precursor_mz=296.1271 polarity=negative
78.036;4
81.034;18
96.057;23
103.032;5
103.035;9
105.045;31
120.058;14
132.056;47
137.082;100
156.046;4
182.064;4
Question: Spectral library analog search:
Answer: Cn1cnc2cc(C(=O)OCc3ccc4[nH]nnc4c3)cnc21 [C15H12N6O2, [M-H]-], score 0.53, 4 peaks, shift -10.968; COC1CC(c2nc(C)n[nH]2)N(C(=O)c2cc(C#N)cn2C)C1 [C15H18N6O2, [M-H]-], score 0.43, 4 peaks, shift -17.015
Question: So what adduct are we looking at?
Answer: [M-H]-
Question: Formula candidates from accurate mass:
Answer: C14H15N7O (+1.9 ppm), C12H20N5O2P (-3.7 ppm), C13H20ClN5O (-4.2 ppm); 28 CHNOPSFCl formulas within 10 ppm
Question: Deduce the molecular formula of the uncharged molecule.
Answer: C14H15N7O
Question: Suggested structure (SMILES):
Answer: O=C(Nc1cnn2ccccc12)NC1CCc2ncnn2C1
Question: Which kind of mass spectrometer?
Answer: Bruker timsTOF Pro 2
Question: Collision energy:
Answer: 40 eV
Question: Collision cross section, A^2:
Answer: 173.5
